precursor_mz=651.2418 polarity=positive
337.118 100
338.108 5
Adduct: [2M+Na]+. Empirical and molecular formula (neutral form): C17H18N2O4. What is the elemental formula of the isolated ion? C34H36N4NaO8+. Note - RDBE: 10. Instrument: Bruker timsTOF Pro 2. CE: 20 eV. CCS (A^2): 250.5.
